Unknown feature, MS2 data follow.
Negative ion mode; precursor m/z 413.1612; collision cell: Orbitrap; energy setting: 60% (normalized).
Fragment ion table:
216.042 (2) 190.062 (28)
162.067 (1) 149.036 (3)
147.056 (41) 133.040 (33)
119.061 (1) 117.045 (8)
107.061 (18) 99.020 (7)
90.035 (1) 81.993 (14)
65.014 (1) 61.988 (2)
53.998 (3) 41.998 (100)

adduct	[M-H]-
precursor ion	C24H21N4O3-
fragments	190.062 C9H8N3O2-; 147.056 C8H7N2O-; 133.040 C7H5N2O-; 117.045 C7H5N2-; 107.061 C6H7N2-; 99.020 C3H3N2O2-; 81.993 C3NO2-; 41.998 CNO-
diagnostic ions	41.998 = cyanate
formula	C24H22N4O3
smiles	c1(-c2ccc(C)cc2)cccc(CNC(=O)Nc2cccc(N3C(=O)CNC3=O)c2)c1
